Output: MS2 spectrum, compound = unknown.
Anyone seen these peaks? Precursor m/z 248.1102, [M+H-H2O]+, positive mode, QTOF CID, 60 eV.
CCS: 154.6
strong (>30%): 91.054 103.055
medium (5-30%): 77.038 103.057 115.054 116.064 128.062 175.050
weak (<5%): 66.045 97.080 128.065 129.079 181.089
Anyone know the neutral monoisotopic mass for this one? 265.1136. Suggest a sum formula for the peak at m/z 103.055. C8H7+. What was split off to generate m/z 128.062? C4H10NOS. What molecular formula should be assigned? C14H19NO2S. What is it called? N-(2-methanesulfinylethyl)-1-phenylcyclobutane-1-carboxamide. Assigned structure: CS(=O)CCNC(=O)C1(c2ccccc2)CCC1.
